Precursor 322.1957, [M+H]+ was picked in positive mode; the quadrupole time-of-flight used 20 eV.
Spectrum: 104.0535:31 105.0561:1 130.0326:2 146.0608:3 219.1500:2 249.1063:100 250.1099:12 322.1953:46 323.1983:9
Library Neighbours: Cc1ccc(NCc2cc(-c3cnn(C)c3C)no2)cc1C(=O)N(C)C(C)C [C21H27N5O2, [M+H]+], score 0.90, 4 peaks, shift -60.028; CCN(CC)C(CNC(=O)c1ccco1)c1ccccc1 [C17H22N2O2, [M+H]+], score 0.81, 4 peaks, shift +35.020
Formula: C17H27N3OS
Fragments: 249.1063 C13H17N2OS+; 104.0535 C4H10NS+
Neutral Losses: C4H11N (diethylamine) to 249.1063
Rdbe: 6
Name: N-({4-[(diethylamino)methyl]phenyl}methyl)thiomorpholine-4-carboxamide
Smiles: CCN(CC)Cc1ccc(CNC(=O)N2CCSCC2)cc1
